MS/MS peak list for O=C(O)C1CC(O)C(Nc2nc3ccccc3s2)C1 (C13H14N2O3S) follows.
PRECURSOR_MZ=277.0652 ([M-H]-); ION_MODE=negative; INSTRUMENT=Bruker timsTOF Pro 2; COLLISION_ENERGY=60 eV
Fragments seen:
|m/z|abundance|
|-----|-----|
|65.0405|3|
|115.0278|4|
|117.0454|3|
|120.9990|5|
|124.0224|8|
|134.0068|20|
|148.0104|100|
|149.0174|54|
Ion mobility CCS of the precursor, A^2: 164.7
